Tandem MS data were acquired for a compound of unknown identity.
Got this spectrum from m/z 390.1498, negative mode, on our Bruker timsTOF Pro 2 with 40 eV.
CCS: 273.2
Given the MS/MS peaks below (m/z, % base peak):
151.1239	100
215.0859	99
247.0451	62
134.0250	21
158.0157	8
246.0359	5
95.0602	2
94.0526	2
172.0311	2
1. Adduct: [M-H]-
2. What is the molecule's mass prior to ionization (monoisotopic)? 391.1566
3. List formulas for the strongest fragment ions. 215.0859 C9H15N2O2S-; 158.0157 C5H6N2O2S-; 151.1239 C9H15N2-
4. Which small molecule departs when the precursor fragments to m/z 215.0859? C10H9NO2
5. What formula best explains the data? C19H25N3O4S
6. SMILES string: Cc1nn(CC(C)C)c(C)c1S(=O)(=O)N1CCC(C(=O)O)c2ccccc21
